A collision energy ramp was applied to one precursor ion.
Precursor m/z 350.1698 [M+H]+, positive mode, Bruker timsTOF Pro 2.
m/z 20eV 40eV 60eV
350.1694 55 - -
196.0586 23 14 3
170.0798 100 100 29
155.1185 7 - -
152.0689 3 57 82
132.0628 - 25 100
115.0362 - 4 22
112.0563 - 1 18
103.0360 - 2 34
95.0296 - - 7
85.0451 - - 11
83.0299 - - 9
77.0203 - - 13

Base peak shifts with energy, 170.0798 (C6H11F3NO+) first, then 132.0628 (C6H8F2N+) at the top of the ramp.
Peak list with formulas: 196.0586 C7H9F3NO2+, 170.0798 C6H11F3NO+, 152.0689 C6H9F3N+, 132.0628 C6H8F2N+, 115.0362 C3H6F3O+, 103.0360 C5H5F2+, 77.0203 C3H3F2+. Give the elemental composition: C15H22F3N3O3. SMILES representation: Cc1noc(C)c1CCCNC(=O)N1CCC(O)(C(F)(F)F)CC1. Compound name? N-[3-(3,5-dimethyl-1,2-oxazol-4-yl)propyl]-4-hydroxy-4-(trifluoromethyl)piperidine-1-carboxamide.
